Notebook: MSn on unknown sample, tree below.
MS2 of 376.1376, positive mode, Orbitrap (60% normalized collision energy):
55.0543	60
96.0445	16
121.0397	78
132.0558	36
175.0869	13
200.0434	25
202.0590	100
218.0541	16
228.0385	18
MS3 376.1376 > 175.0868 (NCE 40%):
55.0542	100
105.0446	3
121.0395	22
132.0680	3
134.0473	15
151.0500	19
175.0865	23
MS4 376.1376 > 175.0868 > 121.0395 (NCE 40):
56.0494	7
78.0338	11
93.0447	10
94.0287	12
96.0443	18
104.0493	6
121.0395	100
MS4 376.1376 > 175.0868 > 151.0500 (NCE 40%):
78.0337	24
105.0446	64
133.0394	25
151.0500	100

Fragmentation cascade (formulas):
C18H17F3N5O+ -(C8H6F3N3)-> C10H11N2O+ -(C4H6)-> C6H5N2O+
Adduct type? [M+H]+. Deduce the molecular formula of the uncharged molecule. C18H16F3N5O. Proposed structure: Cn1c(C(F)(F)F)nc2cncc(C(=O)N(CC3CC3)c3cccnc3)c21.
